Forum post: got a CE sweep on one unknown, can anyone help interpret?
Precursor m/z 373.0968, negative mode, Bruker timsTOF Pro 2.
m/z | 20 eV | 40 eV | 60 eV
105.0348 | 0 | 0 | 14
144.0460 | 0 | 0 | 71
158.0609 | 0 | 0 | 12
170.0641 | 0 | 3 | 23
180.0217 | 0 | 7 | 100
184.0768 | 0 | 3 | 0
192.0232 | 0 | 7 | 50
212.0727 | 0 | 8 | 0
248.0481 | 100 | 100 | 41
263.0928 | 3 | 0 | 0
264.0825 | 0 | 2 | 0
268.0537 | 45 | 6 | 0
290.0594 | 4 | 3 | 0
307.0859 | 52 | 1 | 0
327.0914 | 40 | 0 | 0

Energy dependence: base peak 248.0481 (C13H11ClNO2-) at low CE -> 180.0217 (C9H7ClNO-) at high CE.
- Ion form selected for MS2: [M+HCOO]-
- Annotated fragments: 327.0914 C15H17ClFN2O3-, 307.0859 C15H16ClN2O3-, 248.0481 C13H11ClNO2-, 180.0217 C9H7ClNO-, 158.0609 C10H8NO-, 144.0460 C9H6NO-
- Which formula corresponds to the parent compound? C15H18ClFN2O3
- Suggested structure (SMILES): Cc1ccc(C(=O)N2CCCC(O)(CC(N)=O)C2)c(F)c1Cl
